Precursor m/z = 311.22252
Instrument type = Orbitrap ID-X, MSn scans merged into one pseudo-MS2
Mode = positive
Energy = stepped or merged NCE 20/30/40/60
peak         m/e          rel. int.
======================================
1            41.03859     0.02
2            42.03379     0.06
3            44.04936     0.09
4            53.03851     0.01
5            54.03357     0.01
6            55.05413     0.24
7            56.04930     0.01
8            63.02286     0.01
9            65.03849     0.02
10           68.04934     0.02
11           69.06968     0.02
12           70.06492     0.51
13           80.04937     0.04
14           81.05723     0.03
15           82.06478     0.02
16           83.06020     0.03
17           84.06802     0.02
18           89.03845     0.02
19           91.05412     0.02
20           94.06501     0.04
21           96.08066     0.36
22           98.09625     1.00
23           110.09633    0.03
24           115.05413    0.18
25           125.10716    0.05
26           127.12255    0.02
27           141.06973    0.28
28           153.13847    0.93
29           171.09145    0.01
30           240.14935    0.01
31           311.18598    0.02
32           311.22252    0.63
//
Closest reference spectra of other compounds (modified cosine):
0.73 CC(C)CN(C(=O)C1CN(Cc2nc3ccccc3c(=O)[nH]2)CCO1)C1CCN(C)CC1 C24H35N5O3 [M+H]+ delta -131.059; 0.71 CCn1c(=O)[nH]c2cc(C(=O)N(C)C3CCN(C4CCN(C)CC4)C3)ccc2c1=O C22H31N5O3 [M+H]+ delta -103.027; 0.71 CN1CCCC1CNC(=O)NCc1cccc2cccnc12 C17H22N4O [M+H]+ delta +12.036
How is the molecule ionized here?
[M+H]+
Candidate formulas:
C9H24F2N10 (-0.3 ppm), C19H26N4 (-1.6 ppm), C16H32F2OS (+3.4 ppm); 6 CHNOPSFCl formulas within 5 ppm
Neutral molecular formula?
C19H26N4
For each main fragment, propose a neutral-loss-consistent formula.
153.13847 C9H17N2+; 98.09625 C6H12N+; 96.08066 C6H10N+; 70.06492 C4H8N+; 55.05413 C4H7+
In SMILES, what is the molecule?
CN1CCC(N2CC(n3c(C4CC4)nc4ccccc43)C2)CC1
